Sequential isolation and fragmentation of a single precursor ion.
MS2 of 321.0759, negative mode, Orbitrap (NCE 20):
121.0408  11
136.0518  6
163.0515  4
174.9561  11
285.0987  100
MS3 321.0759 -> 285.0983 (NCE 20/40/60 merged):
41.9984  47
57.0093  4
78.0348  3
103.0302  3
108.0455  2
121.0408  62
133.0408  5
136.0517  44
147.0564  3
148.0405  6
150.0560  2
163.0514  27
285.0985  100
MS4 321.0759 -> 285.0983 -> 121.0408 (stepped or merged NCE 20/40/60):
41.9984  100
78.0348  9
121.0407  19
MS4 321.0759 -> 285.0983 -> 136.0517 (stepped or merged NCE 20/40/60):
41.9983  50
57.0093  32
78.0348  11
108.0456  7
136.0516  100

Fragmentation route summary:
C14H14ClN4O3- -(ClH)-> C14H13N4O3- -(C8H8N2O2)-> C6H5N2O-
C14H14ClN4O3- -(ClH)-> C14H13N4O3- -(C8H7NO2)-> C6H6N3O-
PRECURSOR_TYPE:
[M+Cl]-
Proposed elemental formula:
C14H14N4O3
Which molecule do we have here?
Pyridoxal isonicotinoyl hydrazone
SMILES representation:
Cc1ncc(CO)c(C=NNC(=O)c2ccncc2)c1O
